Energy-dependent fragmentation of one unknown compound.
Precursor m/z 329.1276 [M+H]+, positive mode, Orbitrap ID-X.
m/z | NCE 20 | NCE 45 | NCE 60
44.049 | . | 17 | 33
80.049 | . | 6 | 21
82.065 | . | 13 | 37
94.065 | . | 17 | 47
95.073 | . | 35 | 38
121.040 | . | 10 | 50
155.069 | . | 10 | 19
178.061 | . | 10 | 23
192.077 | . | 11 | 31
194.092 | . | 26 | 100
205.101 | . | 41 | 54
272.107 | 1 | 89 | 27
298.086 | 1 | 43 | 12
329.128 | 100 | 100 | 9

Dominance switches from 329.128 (C13H21N4O4S+) to 194.092 (C9H12N3O2+) across the collision energy range.
For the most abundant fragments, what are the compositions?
298.086 C12H16N3O4S+; 205.101 C8H17N2O2S+; 194.092 C9H12N3O2+; 192.077 C9H10N3O2+; 178.061 C8H8N3O2+; 155.069 C6H9N3O2+; 95.073 C6H9N+; 94.065 C6H8N+
Which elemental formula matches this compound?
C13H20N4O4S
SMILES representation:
CCS(=O)(=O)N1CC2CN(c3cc(=O)n(C)c(=O)[nH]3)CC2C1
